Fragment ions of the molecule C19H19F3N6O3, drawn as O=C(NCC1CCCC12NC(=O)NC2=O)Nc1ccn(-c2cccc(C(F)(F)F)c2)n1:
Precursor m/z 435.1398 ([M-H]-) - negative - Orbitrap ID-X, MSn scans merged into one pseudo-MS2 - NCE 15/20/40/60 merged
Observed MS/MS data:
182.0932,999 [C8H12N3O2-] 41.9984,677 [CNO-] 165.0668,446 [C8H9N2O2-] 208.0723,155 [C9H10N3O3-] 139.0877,60 [C7H11N2O-] 164.0829,35 [C8H10N3O-]
